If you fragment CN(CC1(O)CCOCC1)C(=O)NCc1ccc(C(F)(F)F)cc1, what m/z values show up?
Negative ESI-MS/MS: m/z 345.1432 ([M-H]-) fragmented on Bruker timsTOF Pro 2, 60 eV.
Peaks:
           peak_mz  RelativeIntensity                ion
--------------------------------------------------------
           86.0615               0.40            C4H8NO-
          125.0183               0.05
          145.0271               1.00            C7H4F3-
          180.0279               0.16
